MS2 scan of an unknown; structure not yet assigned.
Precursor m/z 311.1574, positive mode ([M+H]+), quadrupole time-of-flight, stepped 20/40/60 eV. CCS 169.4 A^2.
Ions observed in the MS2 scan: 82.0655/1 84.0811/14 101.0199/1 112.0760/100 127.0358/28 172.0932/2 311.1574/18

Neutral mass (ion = [M+H]+): 311.1574 - 1.0073 = 310.1501 Da.
Of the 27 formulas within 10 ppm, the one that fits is C16H20F2N2O2 (+2.7 ppm, RDBE 7).
Assign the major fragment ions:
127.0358 C7H5F2+, loss of C9H16N2O2
112.0760 C6H10NO+, loss of C10H11F2NO
84.0811 C5H10N+, loss of C11H11F2NO2; tetrahydropyridinium (piperidine type)
Pretty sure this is N-[(2,4-difluorophenyl)methyl]-N-ethyl-1-methyl-6-oxopiperidine-2-carboxamide, C16H20F2N2O2, SMILES CCN(Cc1ccc(F)cc1F)C(=O)C1CCCC(=O)N1C.
